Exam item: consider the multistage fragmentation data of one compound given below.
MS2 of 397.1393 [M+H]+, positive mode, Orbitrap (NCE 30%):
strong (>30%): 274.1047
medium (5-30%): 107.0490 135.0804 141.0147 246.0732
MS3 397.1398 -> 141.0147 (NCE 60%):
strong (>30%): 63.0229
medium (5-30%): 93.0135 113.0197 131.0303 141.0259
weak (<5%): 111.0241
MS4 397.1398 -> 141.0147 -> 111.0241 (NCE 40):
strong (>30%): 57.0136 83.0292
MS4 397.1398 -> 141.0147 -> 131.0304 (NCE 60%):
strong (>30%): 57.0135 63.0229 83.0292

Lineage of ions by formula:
C19H23F2N2O3S+ -(C12H20N2O2S)-> C7H3F2O+
What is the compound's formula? C19H22F2N2O3S
Which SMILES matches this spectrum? CC(CNS(=O)(=O)C(C)C)c1ccc(NC(=O)c2cc(F)cc(F)c2)cc1
